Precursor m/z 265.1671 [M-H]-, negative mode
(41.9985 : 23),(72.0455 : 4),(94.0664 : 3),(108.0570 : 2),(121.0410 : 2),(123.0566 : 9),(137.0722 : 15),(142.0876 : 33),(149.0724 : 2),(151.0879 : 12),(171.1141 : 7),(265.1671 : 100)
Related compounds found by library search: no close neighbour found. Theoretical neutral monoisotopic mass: 266.1743. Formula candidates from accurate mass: C13H22N4O2 (+0.4 ppm), C8H23ClN8 (+3.6 ppm), C10H23FN4O3 (-3.9 ppm). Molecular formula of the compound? C13H22N4O2. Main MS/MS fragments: 142.0876 C7H12NO2-; 94.0664 C6H8N-; 72.0455 C3H6NO-; 41.9985 CNO-. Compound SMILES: c1c(C2CC2)nnn1CC(=O)NCC(O)CC(C)C. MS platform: Orbitrap ID-X. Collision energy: NCE 20%.
